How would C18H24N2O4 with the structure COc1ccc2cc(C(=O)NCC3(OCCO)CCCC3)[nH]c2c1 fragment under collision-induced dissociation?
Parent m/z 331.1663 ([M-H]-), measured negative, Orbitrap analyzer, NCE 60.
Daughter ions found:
# tall (over 30%)
131.0367
# medium (5 to 30%)
254.1050 59.0131
# short (up to 5%)
185.0345 144.0446 187.0502 41.9979 255.1128 211.0991 132.0446
